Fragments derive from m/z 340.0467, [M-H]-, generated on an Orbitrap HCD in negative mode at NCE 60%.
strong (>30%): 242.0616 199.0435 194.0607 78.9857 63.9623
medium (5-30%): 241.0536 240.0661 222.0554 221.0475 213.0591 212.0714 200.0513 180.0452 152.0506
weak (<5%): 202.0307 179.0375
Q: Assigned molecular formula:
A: C15H13F2NO4S
Q: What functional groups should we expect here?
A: ketone; aniline nitrogen; sulfonamide; benzene ring; aryl fluoride
Q: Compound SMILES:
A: CC(=O)c1ccc(NS(C)(=O)=O)c(Oc2ccc(F)cc2F)c1
